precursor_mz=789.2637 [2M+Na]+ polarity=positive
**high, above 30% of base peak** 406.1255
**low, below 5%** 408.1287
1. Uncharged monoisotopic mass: 383.1369
2. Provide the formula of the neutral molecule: C17H17F4N5O
3. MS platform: Bruker timsTOF Pro 2
4. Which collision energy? 40 eV
5. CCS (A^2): 271.9
